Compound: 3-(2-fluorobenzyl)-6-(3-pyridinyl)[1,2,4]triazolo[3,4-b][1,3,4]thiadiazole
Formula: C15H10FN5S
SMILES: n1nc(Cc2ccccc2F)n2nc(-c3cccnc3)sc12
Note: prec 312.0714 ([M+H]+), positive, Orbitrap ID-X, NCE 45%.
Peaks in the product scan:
Strong [above 30% of base peak]: 312.0713 [C15H11FN5S+]	136.0549	122.0053	119.0472	109.0443 [C7H6F+]
Medium [5-30%]: 216.0336 [C9H6N5S+]	177.0225	154.0658	118.0395	105.0442	83.9897	78.0333 [C5H4N+]
